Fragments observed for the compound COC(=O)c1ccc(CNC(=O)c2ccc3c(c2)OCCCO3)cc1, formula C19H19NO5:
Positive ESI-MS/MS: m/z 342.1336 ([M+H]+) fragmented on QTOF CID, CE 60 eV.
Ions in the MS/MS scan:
121.0656 : 100 = C8H9O+
91.0545 : 14 = C7H7+
77.0388 : 14 = C6H5+
90.0470 : 10 = C7H6+
118.0420 : 9 = C8H6O+
149.0603 : 9 = C9H9O2+
78.0463 : 7 = C6H6+
89.0393 : 3 = C7H5+
CCS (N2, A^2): 189.5
